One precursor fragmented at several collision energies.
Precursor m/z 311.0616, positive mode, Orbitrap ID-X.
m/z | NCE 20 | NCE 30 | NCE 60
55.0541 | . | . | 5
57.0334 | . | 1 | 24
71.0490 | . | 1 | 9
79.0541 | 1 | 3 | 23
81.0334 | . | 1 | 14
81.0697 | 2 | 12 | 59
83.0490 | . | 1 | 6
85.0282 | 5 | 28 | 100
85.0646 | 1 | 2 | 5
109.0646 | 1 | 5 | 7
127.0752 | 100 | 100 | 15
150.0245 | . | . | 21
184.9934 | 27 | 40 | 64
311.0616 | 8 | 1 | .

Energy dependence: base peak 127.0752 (C7H11O2+) at low CE -> 85.0282 (C4H5O2+) at high CE.
Q: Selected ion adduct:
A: [M+H]+
Q: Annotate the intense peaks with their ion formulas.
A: 184.9934 C7H6ClN2S+, 150.0245 C7H6N2S+, 127.0752 C7H11O2+, 85.0282 C4H5O2+, 81.0697 C6H9+, 81.0334 C5H5O+, 79.0541 C6H7+, 57.0334 C3H5O+
Q: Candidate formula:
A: C14H15ClN2O2S
Q: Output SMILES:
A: O=C(CCC1CCCO1)Nc1nc2ccc(Cl)cc2s1
